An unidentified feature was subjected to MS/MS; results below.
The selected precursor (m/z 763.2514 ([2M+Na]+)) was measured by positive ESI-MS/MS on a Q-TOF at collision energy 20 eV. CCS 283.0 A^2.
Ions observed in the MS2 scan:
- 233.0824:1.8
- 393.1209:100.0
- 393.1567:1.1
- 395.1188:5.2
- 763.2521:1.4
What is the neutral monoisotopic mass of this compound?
370.1309
Molecular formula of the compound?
C18H19ClN6O
Structural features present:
aniline nitrogen; urea; benzene ring; pyridine; piperidine; aryl chloride
Annotated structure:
O=C(Nc1nc2ccccn2n1)NC1CCCN(c2ccccc2Cl)C1
What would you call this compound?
1-[1-(2-chlorophenyl)piperidin-3-yl]-3-{[1,2,4]triazolo[1,5-a]pyridin-2-yl}urea
